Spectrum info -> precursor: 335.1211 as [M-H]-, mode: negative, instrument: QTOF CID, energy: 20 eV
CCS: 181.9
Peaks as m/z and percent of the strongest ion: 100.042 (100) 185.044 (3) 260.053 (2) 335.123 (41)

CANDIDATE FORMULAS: C17H18F2N2O3 (-0.5 ppm), C13H25N2O4PS (+3.3 ppm), C11H23ClF2N2O5 (+6.0 ppm), C13H22F2N4S2 (+8.9 ppm); 64 CHNOPSFCl formulas within 10 ppm
FORMULA: C17H18F2N2O3
SMILES: CC(CO)NC(=O)NCc1ccc(Oc2ccccc2F)c(F)c1
